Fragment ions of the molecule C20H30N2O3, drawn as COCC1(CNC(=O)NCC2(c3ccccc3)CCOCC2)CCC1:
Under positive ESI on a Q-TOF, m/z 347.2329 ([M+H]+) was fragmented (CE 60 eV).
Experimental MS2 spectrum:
"mz","norm. int. %"
"77.039","10"
"79.055","25"
"81.070","35"
"91.055","100"
"115.055","15"
"117.070","8"
"127.055","10"
"128.063","33"
"129.070","78"
"131.086","19"
"141.071","9"
"142.078","16"
